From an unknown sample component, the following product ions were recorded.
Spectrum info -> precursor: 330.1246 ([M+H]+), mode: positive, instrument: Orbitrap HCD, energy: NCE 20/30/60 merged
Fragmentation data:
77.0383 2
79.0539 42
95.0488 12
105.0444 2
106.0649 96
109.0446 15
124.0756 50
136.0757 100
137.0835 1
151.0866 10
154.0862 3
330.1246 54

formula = C17H16FN3O3
smiles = COc1ccc(C)nc1Cn1c(Cc2ccc(F)cc2)noc1=O
